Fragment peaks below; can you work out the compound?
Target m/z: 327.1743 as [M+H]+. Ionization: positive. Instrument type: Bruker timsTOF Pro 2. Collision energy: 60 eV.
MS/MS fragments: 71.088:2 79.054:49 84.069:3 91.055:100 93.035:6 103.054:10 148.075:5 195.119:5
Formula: C16H26N2O3S
Smiles: CCOc1ccccc1CN(C)S(=O)(=O)N(C)C(C)C1CC1
